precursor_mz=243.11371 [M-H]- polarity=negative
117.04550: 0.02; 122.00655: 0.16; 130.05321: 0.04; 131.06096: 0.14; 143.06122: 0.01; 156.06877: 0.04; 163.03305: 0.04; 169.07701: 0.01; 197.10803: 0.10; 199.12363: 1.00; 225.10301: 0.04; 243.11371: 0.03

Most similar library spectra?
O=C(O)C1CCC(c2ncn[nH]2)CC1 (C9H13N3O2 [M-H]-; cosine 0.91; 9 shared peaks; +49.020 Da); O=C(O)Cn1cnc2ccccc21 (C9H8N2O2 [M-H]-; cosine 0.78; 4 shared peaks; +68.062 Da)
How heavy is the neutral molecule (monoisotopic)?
244.1212
Candidate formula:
C14H16N2O2
Interpreted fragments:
225.10301 C14H13N2O-, 199.12363 C13H15N2-, 197.10803 C13H13N2-, 131.06096 C8H7N2-, 130.05321 C8H6N2-
Give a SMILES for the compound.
n1c(C2CCCCC2C(=O)O)[nH]c2ccccc12
Molecule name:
2-(1H-1,3-benzodiazol-2-yl)cyclohexane-1-carboxylic acid
MS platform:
Orbitrap ID-X
Collision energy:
NCE 45
